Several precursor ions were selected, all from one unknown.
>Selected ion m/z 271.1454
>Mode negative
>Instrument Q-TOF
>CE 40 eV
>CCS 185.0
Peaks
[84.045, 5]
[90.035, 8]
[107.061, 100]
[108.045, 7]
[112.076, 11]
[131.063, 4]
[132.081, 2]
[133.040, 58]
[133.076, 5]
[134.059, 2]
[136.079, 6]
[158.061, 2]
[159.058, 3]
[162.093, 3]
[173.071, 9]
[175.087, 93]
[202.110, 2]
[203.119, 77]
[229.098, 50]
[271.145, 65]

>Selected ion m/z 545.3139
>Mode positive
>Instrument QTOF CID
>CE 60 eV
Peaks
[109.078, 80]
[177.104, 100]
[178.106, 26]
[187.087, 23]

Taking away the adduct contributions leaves 272.1527 from 271.1454 as [M-H]-; 272.1533 from 545.3139 as [2M+H]+.
Which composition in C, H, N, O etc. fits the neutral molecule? C16H20N2O2. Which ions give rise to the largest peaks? from the [2M+H]+ precursor, 187.087 C11H11N2O+; 177.104 C10H13N2O+; 109.078 C6H9N2+. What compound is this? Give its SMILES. c1ccc(NC(=O)C2CC2)cc1NC(=O)C1CCCC1.
